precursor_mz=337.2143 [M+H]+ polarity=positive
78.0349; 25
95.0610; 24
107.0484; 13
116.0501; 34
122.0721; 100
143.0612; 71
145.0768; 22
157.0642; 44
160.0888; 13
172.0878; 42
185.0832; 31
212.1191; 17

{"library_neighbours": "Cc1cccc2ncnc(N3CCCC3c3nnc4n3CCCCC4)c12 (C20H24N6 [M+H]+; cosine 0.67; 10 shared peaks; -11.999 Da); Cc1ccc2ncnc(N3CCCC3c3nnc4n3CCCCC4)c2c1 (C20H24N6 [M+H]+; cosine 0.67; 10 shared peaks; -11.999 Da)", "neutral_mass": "336.2062", "formula": "C19H24N6", "fragments": "212.1191 C13H14N3+; 172.0878 C10H10N3+; 157.0642 C9H7N3+; 145.0768 C9H9N2+; 143.0612 C9H7N2+; 122.0721 C6H8N3+; 107.0484 C5H5N3+; 95.0610 C5H7N2+", "smiles": "Cc1cccc2c(N3CCCC3c3nncn3CC(C)C)ncnc12", "name": "8-methyl-4-{2-[4-(2-methylpropyl)-4H-1,2,4-triazol-3-yl]pyrrolidin-1-yl}quinazoline", "instrument": "Bruker timsTOF Pro 2", "collision_energy": "60 eV", "ccs": "181.9"}
